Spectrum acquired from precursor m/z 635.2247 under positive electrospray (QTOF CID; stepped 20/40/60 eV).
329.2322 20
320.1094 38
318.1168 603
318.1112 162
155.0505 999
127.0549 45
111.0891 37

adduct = [2M+H]+
formula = C17H19NO3S
fragments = 318.1168 C17H20NO3S+; 155.0505 C11H7O+; 127.0549 C10H7+
smiles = CC1C(C)S(=O)(=O)CCN1C(=O)c1ccc2ccccc2c1
